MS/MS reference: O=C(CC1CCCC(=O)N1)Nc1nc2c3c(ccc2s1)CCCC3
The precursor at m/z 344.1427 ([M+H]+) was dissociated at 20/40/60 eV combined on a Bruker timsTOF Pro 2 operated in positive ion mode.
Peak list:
**s (>30%)** 98.060,344.143
**m (5-30%)** 140.071,205.080
**w (<5%)** 70.066,145.089,178.069,247.090
Ion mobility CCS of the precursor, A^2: 189.7
